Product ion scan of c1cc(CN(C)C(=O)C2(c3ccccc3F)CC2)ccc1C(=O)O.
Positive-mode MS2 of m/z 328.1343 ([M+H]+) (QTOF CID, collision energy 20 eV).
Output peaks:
328.134,"100" (C19H19FNO3+)
300.139,"19" (C18H19FNO2+)
257.097,"3"
176.087,"4" (C11H11FN+)
164.071,"20" (C9H10NO2+)
163.056,"3" (C10H8FO+)
137.076,"13" (C9H10F+)
135.044,"46" (C8H7O2+)
109.045,"7" (C7H6F+)
